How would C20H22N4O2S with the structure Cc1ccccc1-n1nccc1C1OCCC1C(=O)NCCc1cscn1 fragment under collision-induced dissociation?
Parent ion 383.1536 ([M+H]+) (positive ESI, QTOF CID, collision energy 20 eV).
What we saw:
229.134	100.0 [C14H17N2O+]
383.154	61.3 [C20H23N4O2S+]
155.028	33.8 [C6H7N2OS+]
225.070	7.6
255.113	4.9 [C15H15N2O2+]
112.023	3.4 [C5H6NS+]
